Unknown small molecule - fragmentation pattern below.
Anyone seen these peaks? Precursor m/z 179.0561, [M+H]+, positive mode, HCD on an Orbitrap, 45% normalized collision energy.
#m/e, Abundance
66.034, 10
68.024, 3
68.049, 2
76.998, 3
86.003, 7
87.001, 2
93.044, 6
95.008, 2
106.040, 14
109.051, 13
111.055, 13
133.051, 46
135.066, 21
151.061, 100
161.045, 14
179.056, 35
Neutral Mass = 178.0491
Precursor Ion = C7H7N4O2+
Fragments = 161.045 C7H5N4O+; 151.061 C6H7N4O+; 135.066 C6H7N4+; 133.051 C6H5N4+
Neutral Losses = H2O (water) to 161.045, CO (carbon monoxide) to 151.061, CO2 (carbon dioxide) to 135.066, CH2O2 (formic acid (or H2O + CO)) to 133.051
Formula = C7H6N4O2
Rdbe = 7
Groups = carboxylic acid; pyrimidine
Smiles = Cc1nc2ncnn2cc1C(=O)O
